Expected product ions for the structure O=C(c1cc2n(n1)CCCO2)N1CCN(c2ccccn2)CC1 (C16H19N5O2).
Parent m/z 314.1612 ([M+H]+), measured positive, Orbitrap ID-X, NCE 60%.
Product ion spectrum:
68.0128	5	C3H2NO+
93.0443	3	C5H5N2+
95.0237	5	C4H3N2O+
121.0758	2	C7H9N2+
150.0659	12	C7H8N3O+
151.0498	100	C7H7N2O2+
169.0606	75
194.0921	6	C9H12N3O2+
